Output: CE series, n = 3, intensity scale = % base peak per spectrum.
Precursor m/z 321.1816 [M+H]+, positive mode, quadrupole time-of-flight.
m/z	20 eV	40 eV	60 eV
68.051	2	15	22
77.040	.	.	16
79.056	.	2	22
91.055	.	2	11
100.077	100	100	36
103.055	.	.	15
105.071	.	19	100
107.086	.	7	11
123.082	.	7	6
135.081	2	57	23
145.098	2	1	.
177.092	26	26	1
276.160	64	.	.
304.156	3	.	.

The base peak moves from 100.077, C5H10NO+, at the lowest energy to 105.071, C8H9+, at the highest.
- What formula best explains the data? C17H24N2O4
- SMILES: COC1CC(C(N)=O)N(C(=O)CCOc2ccc(C)c(C)c2)C1
